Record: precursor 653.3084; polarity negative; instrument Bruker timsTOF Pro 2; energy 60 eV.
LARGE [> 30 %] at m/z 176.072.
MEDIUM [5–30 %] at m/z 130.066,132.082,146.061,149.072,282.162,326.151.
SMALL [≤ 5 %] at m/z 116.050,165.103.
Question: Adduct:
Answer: [2M-H]-
Question: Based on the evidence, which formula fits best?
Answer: C18H21N3O3
Question: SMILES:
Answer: Cc1nn(C)c(C)c1CC(=O)N1CC(CC(=O)O)c2ccccc21
Question: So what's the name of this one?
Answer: 2-{1-[2-(1,3,5-trimethyl-1H-pyrazol-4-yl)acetyl]-2,3-dihydro-1H-indol-3-yl}acetic acid
